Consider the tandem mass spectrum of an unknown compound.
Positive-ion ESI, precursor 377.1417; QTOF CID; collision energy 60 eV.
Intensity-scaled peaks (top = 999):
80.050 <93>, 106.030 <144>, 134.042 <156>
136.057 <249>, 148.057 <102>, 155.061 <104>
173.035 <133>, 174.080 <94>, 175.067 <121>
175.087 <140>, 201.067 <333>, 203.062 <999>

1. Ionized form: [M+H]+
2. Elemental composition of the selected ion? C21H18FN4O2+
3. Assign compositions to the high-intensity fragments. 203.062 C11H8FN2O+, 201.067 C11H9N2O2+, 175.067 C10H8FN2+, 173.035 C9H5N2O2+
4. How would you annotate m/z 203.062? C11H8FN2O+
5. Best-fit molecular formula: C21H17FN4O2
6. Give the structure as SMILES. Cc1c(C(=O)Nc2ccc3nc(C4CC4)oc3c2)cnn1-c1ccccc1F
